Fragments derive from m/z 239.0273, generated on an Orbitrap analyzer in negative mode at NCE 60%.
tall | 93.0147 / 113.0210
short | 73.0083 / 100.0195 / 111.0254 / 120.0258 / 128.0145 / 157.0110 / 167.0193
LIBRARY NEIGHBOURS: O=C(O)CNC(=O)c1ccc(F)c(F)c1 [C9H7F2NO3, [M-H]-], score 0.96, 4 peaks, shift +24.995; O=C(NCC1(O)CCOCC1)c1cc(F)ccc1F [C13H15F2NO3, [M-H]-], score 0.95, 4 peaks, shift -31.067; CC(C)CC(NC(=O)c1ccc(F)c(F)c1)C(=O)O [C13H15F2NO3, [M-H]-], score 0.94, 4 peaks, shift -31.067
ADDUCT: [M-H]-
FORMULA: C10H6F2N2O3
FRAGMENTS: 113.0210 C6H3F2-; 93.0147 C6H2F-
SMILES: O=C(O)c1nn(-c2ccc(F)cc2F)cc1O
